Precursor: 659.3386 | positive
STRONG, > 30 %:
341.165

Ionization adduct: [2M+Na]+
Molecular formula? C18H23FN2O2
State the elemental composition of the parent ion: C36H46F2N4NaO4+
Instrument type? Bruker timsTOF Pro 2
Which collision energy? 40 eV
CCS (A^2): 253.1
